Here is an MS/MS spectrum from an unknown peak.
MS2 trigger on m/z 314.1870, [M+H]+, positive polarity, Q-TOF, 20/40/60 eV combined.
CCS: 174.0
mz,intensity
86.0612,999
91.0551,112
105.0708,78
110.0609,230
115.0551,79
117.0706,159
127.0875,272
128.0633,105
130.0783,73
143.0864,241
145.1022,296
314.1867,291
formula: C18H23N3O2
smiles: O=C(NCC1(C)Cc2ccccc2C1)Nc1c(C)noc1CC
